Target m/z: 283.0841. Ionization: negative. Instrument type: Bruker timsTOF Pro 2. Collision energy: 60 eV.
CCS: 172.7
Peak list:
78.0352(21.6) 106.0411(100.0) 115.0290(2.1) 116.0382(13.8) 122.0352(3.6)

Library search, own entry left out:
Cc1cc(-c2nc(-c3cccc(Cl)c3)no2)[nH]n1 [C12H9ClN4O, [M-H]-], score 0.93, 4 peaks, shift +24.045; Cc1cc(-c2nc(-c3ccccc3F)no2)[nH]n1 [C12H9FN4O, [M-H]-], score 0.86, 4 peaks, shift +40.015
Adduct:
[M-H]-
Molecular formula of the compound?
C14H12N4O3
Major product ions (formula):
116.0382 C7H4N2-
Annotated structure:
COC(=O)c1cccc(-c2noc(-c3cc(C)[nH]n3)n2)c1
